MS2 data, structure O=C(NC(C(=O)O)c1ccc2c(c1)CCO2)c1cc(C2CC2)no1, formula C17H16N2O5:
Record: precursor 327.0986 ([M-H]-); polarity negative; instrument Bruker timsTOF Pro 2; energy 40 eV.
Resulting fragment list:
{"mass": [108.046,119.049,130.040,136.040,143.050,144.045,145.065,158.036], "abundance": [40,10,5,100,5,6,15,7]}
CCS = 189.3
